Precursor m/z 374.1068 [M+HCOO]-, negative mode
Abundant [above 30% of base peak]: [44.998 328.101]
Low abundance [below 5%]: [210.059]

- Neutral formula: C18H19NO3S
- In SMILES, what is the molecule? O=C(NCCC(CCO)c1cccs1)c1cc2ccccc2o1
- Which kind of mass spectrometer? Orbitrap ID-X
- Which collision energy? NCE 15
